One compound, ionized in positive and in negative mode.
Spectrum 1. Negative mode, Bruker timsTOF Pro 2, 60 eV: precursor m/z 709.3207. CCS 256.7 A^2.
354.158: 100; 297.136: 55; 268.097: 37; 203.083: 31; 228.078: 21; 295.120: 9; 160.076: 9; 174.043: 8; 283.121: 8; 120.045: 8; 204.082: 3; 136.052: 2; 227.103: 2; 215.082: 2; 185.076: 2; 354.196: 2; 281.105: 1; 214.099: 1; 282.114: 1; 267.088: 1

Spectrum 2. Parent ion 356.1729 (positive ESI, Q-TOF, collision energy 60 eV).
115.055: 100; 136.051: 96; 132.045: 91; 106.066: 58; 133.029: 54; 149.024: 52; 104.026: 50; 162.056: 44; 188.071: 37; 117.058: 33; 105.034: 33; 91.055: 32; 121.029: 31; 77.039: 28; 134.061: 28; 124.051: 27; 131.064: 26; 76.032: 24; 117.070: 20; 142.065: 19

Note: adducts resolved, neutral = 355.1640 from 709.3207 as [2M-H]-; 355.1656 from 356.1729 as [M+H]+.
- From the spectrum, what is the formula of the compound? C18H21N5O3
- Assign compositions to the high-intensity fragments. from the [M+H]+ precursor, 136.051 C6H6N3O+, 133.029 C8H5O2+, 132.045 C8H6NO+, 106.066 C7H8N+, 104.026 C5H2N3+
- In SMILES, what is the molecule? CNC(=O)Cn1nc(NC(=O)c2cccc(C(=O)NC3CC3)c2)cc1C
